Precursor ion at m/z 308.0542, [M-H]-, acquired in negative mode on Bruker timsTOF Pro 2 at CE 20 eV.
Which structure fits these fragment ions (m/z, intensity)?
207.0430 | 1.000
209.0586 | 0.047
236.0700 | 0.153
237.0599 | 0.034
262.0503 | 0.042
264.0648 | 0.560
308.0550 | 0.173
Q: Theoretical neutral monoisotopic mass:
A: 309.0613
Q: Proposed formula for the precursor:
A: C15H9F3NO3-
Q: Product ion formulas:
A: 264.0648 C14H9F3NO-, 236.0700 C13H9F3N-, 207.0430 C12H6F3-
Q: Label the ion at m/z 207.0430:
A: C12H6F3-
Q: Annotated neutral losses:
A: CO2 (carbon dioxide) to 264.0648
Q: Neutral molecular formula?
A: C15H10F3NO3
Q: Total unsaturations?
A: 10
Q: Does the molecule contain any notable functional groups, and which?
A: carboxylic acid; amide; benzene ring; aryl fluoride
Q: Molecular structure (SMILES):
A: Fc1cc(-c2ccc(C(=O)NCC(=O)O)cc2)cc(F)c1F
Q: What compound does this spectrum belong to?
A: 2-({3',4',5'-trifluoro-[1,1'-biphenyl]-4-yl}formamido)acetic acid
